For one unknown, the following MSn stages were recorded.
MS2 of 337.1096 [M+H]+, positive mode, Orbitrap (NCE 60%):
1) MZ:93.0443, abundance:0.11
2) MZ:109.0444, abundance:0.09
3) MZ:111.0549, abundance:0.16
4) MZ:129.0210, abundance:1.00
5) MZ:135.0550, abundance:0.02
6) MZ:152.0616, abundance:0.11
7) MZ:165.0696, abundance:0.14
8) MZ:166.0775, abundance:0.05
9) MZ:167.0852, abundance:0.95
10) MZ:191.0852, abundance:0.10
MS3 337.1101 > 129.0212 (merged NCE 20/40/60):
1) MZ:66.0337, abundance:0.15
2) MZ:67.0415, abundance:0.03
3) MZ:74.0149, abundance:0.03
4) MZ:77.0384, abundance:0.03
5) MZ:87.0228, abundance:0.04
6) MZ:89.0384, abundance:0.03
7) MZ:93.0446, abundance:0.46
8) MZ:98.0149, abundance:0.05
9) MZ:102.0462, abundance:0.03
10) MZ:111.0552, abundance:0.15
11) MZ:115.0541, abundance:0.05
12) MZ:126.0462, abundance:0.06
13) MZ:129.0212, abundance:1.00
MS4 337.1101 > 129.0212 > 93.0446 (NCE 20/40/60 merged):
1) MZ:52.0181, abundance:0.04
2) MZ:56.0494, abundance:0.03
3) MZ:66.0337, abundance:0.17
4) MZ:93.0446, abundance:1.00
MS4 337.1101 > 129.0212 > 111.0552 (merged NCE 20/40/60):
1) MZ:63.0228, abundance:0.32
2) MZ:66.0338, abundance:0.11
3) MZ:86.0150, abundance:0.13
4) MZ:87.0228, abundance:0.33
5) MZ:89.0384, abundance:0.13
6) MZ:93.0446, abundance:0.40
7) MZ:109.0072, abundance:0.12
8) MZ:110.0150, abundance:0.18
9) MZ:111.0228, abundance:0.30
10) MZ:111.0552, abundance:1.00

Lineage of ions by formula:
C20H18ClN2O+ -(C15H12O)-> C5H6ClN2+ -(ClH)-> C5H5N2+
Chemical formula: C20H17ClN2O. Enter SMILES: O=C(CC(c1ccccc1)c1ccccc1)Nc1cccnc1Cl. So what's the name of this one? N-(2-chloropyridin-3-yl)-3,3-diphenylpropanamide.
